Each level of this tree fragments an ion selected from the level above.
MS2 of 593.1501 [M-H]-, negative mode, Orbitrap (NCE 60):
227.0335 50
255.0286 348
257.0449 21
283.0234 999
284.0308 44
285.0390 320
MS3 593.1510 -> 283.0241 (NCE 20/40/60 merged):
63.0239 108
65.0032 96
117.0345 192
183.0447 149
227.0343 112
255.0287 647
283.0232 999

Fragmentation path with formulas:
C27H29O15- -(C12H22O9)-> C15H7O6-
So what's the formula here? C27H30O15. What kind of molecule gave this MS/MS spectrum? Flavonoid glycosides. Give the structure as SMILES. CC1OC(Oc2cc(O)c3c(=O)c(OC4OC(CO)C(O)C(O)C4O)c(-c4ccc(O)cc4)oc3c2)C(O)C(O)C1O. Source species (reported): Vicia faba, Arabidopsis thaliana, among others.
